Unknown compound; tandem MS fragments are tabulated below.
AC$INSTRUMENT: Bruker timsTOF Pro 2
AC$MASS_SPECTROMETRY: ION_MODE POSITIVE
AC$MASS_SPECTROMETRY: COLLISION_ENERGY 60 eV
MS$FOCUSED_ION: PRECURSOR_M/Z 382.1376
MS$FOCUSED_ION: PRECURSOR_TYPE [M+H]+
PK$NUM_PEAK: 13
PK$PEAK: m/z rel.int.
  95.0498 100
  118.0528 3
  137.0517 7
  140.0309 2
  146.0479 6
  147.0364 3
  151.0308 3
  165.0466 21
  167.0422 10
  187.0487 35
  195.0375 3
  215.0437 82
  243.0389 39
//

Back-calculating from [M+H]+, 382.1376 - 1.0073 yields a neutral mass of 381.1303 Da.
Taking C18H18F3N3O3 from the 115 candidates at 10 ppm (+0.8 ppm error, RDBE 10).
Annotated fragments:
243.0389 C10H6F3N2O2+, loss of C8H13NO
215.0437 C9H6F3N2O+, loss of C9H13NO2
187.0487 C8H6F3N2+, loss of C10H13NO3
146.0479 C8H6N2O+, loss of C10H13F3NO2
Rough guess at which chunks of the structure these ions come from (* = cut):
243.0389 *C(=O)c1ccc2[nH]c(=O)n(CC(F)(F)F)c2c1
215.0437 *c1ccc2[nH]c(=O)n(CC(F)(F)F)c2c1
146.0479 *Cn1c(=O)[nH]c2ccc(*)cc21
Everything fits CCN(Cc1occc1C)C(=O)c1ccc2[nH]c(=O)n(CC(F)(F)F)c2c1, a C18H18F3N3O3 molecule.
